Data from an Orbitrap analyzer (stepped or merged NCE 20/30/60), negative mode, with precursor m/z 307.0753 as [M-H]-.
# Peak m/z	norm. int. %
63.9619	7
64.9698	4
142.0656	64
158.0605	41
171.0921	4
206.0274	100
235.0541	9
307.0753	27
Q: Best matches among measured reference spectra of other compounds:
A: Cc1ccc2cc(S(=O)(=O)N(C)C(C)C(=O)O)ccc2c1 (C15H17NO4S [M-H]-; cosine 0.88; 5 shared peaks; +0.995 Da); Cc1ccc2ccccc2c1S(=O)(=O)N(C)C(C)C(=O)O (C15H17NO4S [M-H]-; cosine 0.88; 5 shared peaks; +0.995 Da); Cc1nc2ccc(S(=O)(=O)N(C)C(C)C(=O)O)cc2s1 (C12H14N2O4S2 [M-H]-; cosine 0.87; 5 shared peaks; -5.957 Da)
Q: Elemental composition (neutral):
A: C14H16N2O4S
Q: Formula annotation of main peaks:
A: 235.0541 C11H11N2O2S-; 206.0274 C10H8NO2S-; 142.0656 C10H8N-; 64.9698 HO2S-; 63.9619 O2S-
Q: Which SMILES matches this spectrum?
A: Cc1cc(S(=O)(=O)N(C)C(C)C(=O)O)c2ncccc2c1
